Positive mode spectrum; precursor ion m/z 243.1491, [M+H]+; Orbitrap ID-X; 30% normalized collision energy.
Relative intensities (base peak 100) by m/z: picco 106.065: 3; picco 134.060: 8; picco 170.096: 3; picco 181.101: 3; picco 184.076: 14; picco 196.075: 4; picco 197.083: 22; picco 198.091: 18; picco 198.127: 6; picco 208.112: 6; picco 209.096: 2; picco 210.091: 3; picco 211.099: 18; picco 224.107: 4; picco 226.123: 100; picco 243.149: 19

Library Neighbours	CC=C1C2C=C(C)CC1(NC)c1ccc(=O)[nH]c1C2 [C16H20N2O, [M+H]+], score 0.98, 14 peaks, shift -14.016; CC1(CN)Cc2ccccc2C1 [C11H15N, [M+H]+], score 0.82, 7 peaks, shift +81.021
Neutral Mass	242.1419
Formula	C15H18N2O
Precursor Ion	C15H19N2O+
Fragments	226.123 C15H16NO+, 211.099 C14H13NO+, 208.112 C15H14N+, 198.127 C14H16N+, 198.091 C13H12NO+, 197.083 C13H11NO+, 184.076 C12H10NO+, 134.060 C8H8NO+
Class	Quinolines and derivatives / Quinolones and derivatives
Np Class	Alkaloids / Pseudoalkaloids
Name	Huperzine A
Smiles	CC=C1C2C=C(C)CC1(N)c1ccc(=O)[nH]c1C2
